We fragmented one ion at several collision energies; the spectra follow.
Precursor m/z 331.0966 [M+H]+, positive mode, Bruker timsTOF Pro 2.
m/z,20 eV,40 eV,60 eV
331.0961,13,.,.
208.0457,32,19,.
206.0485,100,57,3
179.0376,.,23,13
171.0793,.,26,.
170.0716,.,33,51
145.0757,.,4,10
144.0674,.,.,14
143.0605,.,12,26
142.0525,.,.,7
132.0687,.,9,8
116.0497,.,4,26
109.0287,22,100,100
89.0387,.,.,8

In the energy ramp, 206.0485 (C10H9ClN3+) starts as the base peak and 109.0287 (C6H5O2+) ends as it.
FRAGMENTS	206.0485 C10H9ClN3+, 170.0716 C10H8N3+, 143.0605 C9H7N2+, 109.0287 C6H5O2+
FORMULA	C16H15ClN4O2
SMILES	Cc1ccc(CNC(=O)c2ccoc2C)c(-n2cc(Cl)cn2)n1
